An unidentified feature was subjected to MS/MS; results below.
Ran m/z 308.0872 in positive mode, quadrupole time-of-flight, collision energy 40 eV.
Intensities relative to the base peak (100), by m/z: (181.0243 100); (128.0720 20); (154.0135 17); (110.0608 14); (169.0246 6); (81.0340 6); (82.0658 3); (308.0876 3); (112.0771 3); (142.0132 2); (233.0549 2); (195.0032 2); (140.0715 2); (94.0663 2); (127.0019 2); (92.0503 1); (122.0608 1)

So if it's [M+H]+, the molecule itself is 308.0872 - 1.0073 = 307.0799 Da.
Formula: C14H14FN3O2S, +2.8 ppm, RDBE 9 (one of 54 candidates at 10 ppm).
Interpretation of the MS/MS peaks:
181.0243 C8H6FN2S+, loss of C6H9NO2
169.0246 C7H6FN2S+, loss of C7H9NO2
154.0135 C7H5FNS+, loss of C7H10N2O2
128.0720 C6H10NO2+, loss of C8H5FN2S
82.0658 C5H8N+, loss of C9H7FN2O2S
81.0340 C5H5O+, loss of C9H10FN3OS
Annotated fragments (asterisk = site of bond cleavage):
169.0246 *N(*)c1nc2cccc(F)c2s1
154.0135 *c1nc2cccc(F)c2s1
Conclusion: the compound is O=C1NCC(O)CC12CN(c1nc3cccc(F)c3s1)C2, formula C14H14FN3O2S.
